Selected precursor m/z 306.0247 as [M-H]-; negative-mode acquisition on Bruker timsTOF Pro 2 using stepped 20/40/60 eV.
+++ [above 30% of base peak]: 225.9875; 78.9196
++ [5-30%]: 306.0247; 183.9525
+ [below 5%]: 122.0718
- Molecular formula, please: C13H14BrN3O
- Which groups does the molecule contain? tertiary amine; benzene ring; imidazole; aryl bromide
- Candidate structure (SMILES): Brc1ccc2c(c1)CN(Cc1c[nH]cn1)CCO2
